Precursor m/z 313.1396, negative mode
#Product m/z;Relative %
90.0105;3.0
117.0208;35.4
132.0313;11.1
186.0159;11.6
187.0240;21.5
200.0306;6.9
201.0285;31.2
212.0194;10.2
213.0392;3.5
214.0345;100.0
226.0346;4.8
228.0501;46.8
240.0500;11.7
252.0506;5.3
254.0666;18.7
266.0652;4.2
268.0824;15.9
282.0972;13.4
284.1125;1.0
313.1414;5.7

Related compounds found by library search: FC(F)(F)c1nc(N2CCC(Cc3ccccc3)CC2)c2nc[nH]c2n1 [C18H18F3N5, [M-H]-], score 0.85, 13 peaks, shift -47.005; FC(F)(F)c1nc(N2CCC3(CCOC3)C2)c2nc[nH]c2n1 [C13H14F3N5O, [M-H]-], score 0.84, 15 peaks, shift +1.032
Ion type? [M-H]-
Determine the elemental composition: C13H17F3N6
Assign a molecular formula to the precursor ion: C13H16F3N6-
Which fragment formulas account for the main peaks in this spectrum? 254.0666 C10H7F3N5-; 228.0501 C8H5F3N5-; 214.0345 C7H3F3N5-; 187.0240 C6H2F3N4-; 117.0208 C5HN4-
What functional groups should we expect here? primary amine; piperidine; imidazole; pyrimidine; trifluoromethyl
SMILES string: CC1CCN(c2nc(C(F)(F)F)nc3[nH]cnc23)CC1CN
Identify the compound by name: 1-{4-methyl-1-[2-(trifluoromethyl)-9H-purin-6-yl]piperidin-3-yl}methanamine
Instrument: Bruker timsTOF Pro 2
CE: 60 eV
Collision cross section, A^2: 167.0
